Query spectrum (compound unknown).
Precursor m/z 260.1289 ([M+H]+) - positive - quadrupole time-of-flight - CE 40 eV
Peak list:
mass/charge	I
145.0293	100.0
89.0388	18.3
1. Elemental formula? C15H17NO3
2. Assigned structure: COC1CCCN(C(=O)c2cc3ccccc3o2)C1
3. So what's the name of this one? 1-(1-benzofuran-2-carbonyl)-3-methoxypiperidine
